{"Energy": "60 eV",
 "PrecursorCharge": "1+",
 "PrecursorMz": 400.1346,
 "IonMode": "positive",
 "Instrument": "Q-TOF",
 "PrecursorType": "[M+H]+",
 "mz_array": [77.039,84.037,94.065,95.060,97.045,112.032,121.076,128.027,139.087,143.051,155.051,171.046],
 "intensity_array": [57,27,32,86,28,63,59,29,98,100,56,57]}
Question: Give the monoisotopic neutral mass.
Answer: 399.1264
Question: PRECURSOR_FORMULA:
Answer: C17H23FN3O5S+
Question: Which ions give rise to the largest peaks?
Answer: 155.051 C8H8FO2+, 143.051 C7H8FO2+, 121.076 C7H9N2+, 95.060 C5H7N2+, 77.039 C6H5+
Question: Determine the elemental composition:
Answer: C17H22FN3O5S
Question: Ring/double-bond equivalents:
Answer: 8
Question: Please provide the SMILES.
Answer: Cn1cc(C2CN(S(=O)(=O)c3cc(OC)c(OC)cc3F)CC2CO)cn1
